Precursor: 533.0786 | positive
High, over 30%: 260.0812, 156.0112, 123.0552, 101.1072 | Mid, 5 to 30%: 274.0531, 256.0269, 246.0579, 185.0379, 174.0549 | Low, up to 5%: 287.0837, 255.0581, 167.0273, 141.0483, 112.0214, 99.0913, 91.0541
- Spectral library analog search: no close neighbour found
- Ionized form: [M]+
- Neutral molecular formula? C22H21N4O8S2+
- Assigned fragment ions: 256.0269 C10H10NO5S+; 185.0379 C7H9N2O2S+; 174.0549 C10H8NO2+; 156.0112 C6H6NO2S+; 123.0552 C6H7N2O+
- Instrument: Orbitrap ID-X
- CE: 30% (normalized)
